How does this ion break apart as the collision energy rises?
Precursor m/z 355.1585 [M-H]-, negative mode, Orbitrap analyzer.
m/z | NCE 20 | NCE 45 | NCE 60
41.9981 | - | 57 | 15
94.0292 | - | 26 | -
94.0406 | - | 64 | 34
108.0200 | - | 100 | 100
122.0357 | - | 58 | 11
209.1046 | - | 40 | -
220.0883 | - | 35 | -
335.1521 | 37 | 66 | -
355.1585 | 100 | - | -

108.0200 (C4H2N3O-) becomes the base peak at high energy, while 355.1585 (C16H21F2N4O3-) holds that role at low energy.
Fragments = 335.1521 C16H20FN4O3-, 209.1046 C9H13N4O2-, 122.0357 C5H4N3O-, 108.0200 C4H2N3O-, 94.0406 C4H4N3-, 94.0292 C5H4NO-, 41.9981 CNO-
Formula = C16H22F2N4O3
Smiles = O=C(Nc1ccn(CC(=O)N2CCOCC2)n1)C1CCC(F)(F)CC1
Name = 4,4-difluoro-N-{1-[2-(morpholin-4-yl)-2-oxoethyl]-1H-pyrazol-3-yl}cyclohexane-1-carboxamide
